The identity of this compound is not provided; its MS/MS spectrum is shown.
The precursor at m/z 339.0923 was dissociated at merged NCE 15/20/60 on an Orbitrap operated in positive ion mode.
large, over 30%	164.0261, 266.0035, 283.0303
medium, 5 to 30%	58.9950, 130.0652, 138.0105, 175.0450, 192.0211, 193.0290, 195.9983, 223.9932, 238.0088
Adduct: [M+H]+. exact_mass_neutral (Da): 338.0856. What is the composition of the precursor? C16H20ClN2O2S+. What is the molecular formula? C16H19ClN2O2S. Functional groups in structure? amide; thioether; benzene ring; aryl chloride. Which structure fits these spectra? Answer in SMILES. CC(C)(C)NC(=O)CSCc1cc(-c2ccc(Cl)cc2)no1.
